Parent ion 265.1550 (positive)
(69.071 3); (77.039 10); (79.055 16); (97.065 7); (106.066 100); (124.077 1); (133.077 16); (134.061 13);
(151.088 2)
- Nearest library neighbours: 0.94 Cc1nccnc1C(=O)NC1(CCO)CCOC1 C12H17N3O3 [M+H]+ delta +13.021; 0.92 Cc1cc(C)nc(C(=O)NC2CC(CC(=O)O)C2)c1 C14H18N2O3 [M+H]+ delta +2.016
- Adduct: [M+H]+
- Which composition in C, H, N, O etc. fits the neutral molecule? C14H20N2O3
- Precursor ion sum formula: C14H21N2O3+
- Which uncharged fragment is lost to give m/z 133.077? C6H12O3
- Inferred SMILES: Cc1ccc(C(=O)NC2(CCO)CCOC2)nc1C
- MS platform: Bruker timsTOF Pro 2
- Collision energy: 40 eV
- CCS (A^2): 161.9
